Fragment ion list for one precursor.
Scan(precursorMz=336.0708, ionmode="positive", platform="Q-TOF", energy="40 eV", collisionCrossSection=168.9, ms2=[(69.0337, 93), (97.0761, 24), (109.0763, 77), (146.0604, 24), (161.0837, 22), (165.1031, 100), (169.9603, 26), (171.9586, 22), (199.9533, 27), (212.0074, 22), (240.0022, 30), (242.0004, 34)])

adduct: [M+H]+
formula: C15H18BrN3O
smiles: Cc1cc(C)n(CC(C)C(=O)Nc2ccccc2Br)n1
name: N-(2-bromophenyl)-3-(3,5-dimethyl-1H-pyrazol-1-yl)-2-methylpropanamide
